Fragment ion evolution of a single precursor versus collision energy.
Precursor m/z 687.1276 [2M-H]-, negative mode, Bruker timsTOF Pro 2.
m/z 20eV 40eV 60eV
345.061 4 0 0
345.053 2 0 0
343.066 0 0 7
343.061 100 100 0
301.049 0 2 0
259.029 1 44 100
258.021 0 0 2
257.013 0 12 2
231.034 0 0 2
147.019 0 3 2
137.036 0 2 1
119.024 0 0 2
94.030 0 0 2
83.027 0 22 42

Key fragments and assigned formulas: 83.027 C3H3N2O-. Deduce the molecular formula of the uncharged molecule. C16H13ClN4O3. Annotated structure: Cc1nc(C(NC(=O)c2cncc(O)c2)c2ccc(Cl)cc2)no1.
